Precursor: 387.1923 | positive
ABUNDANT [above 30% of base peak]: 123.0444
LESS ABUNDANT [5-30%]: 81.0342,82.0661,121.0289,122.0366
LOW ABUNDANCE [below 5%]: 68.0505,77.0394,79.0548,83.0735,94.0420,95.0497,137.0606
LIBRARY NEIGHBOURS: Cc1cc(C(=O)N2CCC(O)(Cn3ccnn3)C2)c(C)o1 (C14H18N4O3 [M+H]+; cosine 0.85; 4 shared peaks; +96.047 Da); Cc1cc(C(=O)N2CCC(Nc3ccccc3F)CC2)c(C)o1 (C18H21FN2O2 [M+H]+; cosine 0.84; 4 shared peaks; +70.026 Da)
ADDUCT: [M+H]+
NEUTRAL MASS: 386.1842
FORMULA: C21H26N2O5
FRAGMENTS: 123.0444 C7H7O2+; 122.0366 C7H6O2+; 121.0289 C7H5O2+; 82.0661 C5H8N+; 81.0342 C5H5O+
GROUPS: amide, methoxy, benzene ring, piperidine, furan
SMILES: COc1ccccc1OCC(=O)N1CCC(NC(=O)c2cc(C)oc2C)CC1
INSTRUMENT: Bruker timsTOF Pro 2
COLLISION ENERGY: 60 eV
CCS: 194.5
